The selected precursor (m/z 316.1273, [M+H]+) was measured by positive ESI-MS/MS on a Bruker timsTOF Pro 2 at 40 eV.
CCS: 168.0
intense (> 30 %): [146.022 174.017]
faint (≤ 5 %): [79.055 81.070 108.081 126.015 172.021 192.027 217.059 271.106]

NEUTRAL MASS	315.1195
PRECURSOR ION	C14H17F3N3O2+
FRAGMENTS	271.106 C13H14F3N2O+, 174.017 C7H3F3NO+, 146.022 C6H3F3N+
NEUTRAL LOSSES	CH3NO (formamide (or NH3 + CO)) to 271.106
FORMULA	C14H16F3N3O2
RDBE	7
GROUPS	amide, pyridine, piperidine, trifluoromethyl
SMILES	CC1CCC(C(N)=O)CN1C(=O)c1ccc(C(F)(F)F)nc1
